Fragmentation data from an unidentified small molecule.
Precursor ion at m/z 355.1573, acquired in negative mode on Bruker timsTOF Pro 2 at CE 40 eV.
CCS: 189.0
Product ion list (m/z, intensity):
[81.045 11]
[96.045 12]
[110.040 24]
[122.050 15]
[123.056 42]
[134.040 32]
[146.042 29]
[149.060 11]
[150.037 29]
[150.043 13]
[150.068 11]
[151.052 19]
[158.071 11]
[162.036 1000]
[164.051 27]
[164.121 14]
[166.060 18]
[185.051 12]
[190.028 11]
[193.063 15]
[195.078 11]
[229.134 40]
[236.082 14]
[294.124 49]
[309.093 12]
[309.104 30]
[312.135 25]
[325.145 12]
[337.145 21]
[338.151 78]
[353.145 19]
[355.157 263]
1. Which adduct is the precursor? [M-H]-
2. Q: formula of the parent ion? C19H20FN4O2-
3. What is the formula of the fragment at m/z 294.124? C17H16N3O2-
4. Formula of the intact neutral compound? C19H21FN4O2
5. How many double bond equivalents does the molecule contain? 11
6. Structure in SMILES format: Cn1cc(CC2CCN(C(=O)C3CC(=O)Nc4cc(F)ccc43)C2)cn1
